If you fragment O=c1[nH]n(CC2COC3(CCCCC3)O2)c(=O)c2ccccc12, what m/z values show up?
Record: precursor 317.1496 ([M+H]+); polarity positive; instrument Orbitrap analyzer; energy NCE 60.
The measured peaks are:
**Big peaks, over 30%** 130.0287; 163.0502 [C8H7N2O2+]; 175.0503 [C9H7N2O2+]
**Mid-size peaks, 5 to 30%** 57.0335 [C3H5O+]; 81.0698 [C6H9+]; 148.0392; 219.0766 [C11H11N2O3+]
**Small peaks, up to 5%** 72.0807; 79.0542 [C6H7+]; 91.0542 [C7H7+]; 99.0804 [C6H11O+]; 129.0335
